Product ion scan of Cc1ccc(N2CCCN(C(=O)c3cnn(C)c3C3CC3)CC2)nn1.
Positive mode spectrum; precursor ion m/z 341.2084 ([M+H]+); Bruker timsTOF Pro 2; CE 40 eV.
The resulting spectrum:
|| Ion m/z || rel_int || label ||
|| 80.0509 || 3 || C5H6N+ ||
|| 93.0586 || 2 || C6H7N+ ||
|| 94.0663 || 8 || C6H8N+ ||
|| 105.0456 || 3 || C6H5N2+ ||
|| 121.0769 || 100 || C7H9N2+ ||
|| 149.0717 || 77 || C8H9N2O+ ||
|| 219.1248 || 3 || C11H15N4O+ ||
